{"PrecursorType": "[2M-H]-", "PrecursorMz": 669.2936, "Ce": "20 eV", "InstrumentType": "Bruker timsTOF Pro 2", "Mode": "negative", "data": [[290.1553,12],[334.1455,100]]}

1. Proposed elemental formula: C13H25N3O5S
2. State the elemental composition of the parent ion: C26H49N6O10S2-
3. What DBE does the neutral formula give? 3
